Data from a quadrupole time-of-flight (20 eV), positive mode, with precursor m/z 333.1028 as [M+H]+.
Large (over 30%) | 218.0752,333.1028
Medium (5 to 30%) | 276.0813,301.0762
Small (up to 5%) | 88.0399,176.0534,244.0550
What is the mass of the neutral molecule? 332.0943. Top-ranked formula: C15H16N4O3S. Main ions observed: 301.0762 C14H13N4O2S+; 244.0550 C12H10N3OS+; 218.0752 C11H12N3S+. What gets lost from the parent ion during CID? CH4O (methanol) to 301.0762. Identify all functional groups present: amide; methoxy; carbamate; benzene ring. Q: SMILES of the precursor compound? COC(=O)NCC(=O)Nc1nnc(C2(c3ccccc3)CC2)s1.
